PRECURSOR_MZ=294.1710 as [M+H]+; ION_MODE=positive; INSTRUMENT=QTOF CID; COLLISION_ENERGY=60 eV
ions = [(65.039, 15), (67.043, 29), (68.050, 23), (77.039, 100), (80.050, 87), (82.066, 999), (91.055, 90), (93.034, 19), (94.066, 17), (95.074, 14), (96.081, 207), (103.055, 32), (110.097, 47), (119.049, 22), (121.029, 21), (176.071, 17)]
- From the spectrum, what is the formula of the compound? C16H23NO4
- Structural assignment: CCC1(O)CCN(CCOc2cccc(C(=O)O)c2)CC1
- Proper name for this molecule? 3-[2-(4-ethyl-4-hydroxypiperidin-1-yl)ethoxy]benzoic acid
